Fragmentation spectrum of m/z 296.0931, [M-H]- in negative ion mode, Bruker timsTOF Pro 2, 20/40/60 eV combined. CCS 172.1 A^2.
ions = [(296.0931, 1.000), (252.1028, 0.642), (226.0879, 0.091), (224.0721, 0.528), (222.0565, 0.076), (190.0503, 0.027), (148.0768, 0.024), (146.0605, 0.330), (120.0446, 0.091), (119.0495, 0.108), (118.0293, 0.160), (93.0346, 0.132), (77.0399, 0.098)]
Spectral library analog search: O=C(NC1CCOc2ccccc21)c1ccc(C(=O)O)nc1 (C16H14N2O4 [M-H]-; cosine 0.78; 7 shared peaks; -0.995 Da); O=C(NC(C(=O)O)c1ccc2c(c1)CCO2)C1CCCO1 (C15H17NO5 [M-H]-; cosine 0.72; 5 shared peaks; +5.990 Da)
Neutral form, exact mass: 297.1001
Proposed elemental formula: C17H15NO4
From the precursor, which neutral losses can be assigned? CO2 (carbon dioxide) to 252.1028
Rings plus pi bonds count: 11
Candidate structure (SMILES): O=C(O)c1cccc(C(=O)N2CCOc3ccccc3C2)c1
Structure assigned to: 3-(2,3,4,5-tetrahydro-1,4-benzoxazepine-4-carbonyl)benzoic acid
